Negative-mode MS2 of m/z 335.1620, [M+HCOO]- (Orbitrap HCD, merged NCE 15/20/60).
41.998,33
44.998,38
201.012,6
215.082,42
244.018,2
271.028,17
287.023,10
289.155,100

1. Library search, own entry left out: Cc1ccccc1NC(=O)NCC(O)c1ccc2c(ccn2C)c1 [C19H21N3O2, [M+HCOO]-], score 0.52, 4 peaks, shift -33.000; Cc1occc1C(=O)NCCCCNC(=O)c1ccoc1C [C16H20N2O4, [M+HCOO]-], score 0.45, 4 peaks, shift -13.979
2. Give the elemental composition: C16H22N2O3
3. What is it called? Boc-d-tryptophanol
4. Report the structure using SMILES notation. OCC(Cc1c[nH]c2ccccc12)NC(=O)OC(C)(C)C
